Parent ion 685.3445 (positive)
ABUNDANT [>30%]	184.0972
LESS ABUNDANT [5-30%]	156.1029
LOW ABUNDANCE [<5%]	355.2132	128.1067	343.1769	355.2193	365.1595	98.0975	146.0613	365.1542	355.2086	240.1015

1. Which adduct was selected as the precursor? [2M+H]+
2. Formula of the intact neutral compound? C18H22N4O3
3. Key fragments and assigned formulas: 184.0972 C9H14NO3+; 156.1029 C8H14NO2+; 128.1067 C7H14NO+
4. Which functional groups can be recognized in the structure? amide; lactam; methoxy; benzene ring; pyrazole
5. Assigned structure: N(C(=O)CN1CCCCC(OC)C1=O)c1c[nH]nc1-c1ccccc1
6. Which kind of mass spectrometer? Bruker timsTOF Pro 2
7. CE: 40 eV
8. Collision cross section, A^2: 255.7
